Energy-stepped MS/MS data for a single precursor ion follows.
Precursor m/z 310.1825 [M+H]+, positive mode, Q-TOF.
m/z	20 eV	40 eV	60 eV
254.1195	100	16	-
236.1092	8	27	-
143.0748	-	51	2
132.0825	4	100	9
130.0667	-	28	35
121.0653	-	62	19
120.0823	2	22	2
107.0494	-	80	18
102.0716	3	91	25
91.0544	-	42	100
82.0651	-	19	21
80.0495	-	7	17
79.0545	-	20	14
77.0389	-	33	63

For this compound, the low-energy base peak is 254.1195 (C13H17FNO3+) and the high-energy base peak is 91.0544 (C7H7+).
Molecular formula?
C17H24FNO3
Give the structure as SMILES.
CC(C)(C)c1ccccc1OCC(=O)N1CC(F)CC1CO
